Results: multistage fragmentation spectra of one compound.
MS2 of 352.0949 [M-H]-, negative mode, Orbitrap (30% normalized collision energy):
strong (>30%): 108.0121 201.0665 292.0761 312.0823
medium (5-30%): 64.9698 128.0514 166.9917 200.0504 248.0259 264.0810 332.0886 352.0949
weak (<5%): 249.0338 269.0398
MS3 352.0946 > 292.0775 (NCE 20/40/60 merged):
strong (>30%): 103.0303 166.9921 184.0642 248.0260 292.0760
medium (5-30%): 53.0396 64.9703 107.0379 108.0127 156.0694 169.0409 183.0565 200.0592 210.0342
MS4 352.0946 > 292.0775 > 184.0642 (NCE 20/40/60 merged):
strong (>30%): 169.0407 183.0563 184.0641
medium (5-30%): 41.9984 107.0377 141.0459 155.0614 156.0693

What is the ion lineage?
C13H17F3N3O3S- -(F3H3)-> C13H14N3O3S-
FORMULA	C13H18F3N3O3S
SMILES	CCC(CC(F)(F)F)C(=O)Nc1ccc(S(=O)(=O)N(C)C)cn1
